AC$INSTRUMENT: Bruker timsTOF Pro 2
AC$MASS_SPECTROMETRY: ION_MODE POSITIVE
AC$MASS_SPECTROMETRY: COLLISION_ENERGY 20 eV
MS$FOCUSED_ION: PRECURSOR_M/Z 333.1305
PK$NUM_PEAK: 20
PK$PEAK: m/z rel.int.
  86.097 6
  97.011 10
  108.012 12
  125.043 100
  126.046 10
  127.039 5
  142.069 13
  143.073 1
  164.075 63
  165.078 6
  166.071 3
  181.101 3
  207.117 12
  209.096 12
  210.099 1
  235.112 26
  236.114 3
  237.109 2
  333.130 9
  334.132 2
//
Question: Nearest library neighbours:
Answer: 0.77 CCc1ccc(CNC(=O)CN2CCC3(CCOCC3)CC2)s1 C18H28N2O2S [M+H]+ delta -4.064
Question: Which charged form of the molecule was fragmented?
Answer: [M+H]+
Question: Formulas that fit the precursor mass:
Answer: C14H24N2O3S2 (+1.2 ppm), C12H25ClO8 (-1.7 ppm), C14H18F6O2 (+6.4 ppm), C7H16ClF3N10 (+9.7 ppm); 70 CHNOPSFCl formulas within 10 ppm
Question: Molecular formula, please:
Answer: C14H24N2O3S2
Question: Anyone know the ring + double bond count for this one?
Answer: 4
Question: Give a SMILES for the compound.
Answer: CCC(C)C(NS(C)(=O)=O)C(=O)NC(C)Cc1cccs1
